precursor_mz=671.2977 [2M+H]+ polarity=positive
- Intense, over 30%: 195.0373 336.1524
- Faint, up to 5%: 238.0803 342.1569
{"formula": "C17H19F2N3O2", "rdbe": "9", "instrument": "Bruker timsTOF Pro 2", "collision_energy": "20/40/60 eV combined", "ccs": "252.7"}
